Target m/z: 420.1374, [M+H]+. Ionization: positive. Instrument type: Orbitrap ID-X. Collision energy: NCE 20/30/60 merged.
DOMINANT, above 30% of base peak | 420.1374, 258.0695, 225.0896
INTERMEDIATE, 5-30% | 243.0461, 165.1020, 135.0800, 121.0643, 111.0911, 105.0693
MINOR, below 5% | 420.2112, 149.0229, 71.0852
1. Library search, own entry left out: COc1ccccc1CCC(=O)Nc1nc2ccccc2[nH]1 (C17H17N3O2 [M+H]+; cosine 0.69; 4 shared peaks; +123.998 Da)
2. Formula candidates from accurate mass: C23H21N3O3S (-0.6 ppm), C18H28Cl2N3O2P (+1.2 ppm), C16H26F4NO3PS (-1.4 ppm), C17H24Cl2FN5O2 (+2.4 ppm), C23H19ClFN5 (-2.8 ppm); 91 CHNOPSFCl formulas within 5 ppm
3. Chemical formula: C23H21N3O3S
4. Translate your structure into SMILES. COc1cccc(CCC(=O)Nc2ccc3c(c2)Sc2ncccc2C(=O)N3C)c1
